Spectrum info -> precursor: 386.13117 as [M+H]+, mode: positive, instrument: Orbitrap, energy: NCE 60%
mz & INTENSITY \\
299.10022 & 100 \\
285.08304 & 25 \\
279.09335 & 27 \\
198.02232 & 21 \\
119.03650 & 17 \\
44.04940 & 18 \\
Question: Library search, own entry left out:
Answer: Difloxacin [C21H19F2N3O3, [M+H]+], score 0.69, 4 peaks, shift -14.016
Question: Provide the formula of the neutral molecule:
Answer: C20H17F2N3O3
Question: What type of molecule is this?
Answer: Quinolines and derivatives / Phenylquinolines
Question: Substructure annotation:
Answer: carboxylic acid; secondary amine; aniline nitrogen; benzene ring; pyridine; piperazine; aryl fluoride
Question: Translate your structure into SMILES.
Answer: O=C(O)c1cn(-c2ccc(F)cc2)c2cc(N3CCNCC3)c(F)cc2c1=O
Question: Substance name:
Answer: Sarafloxacin
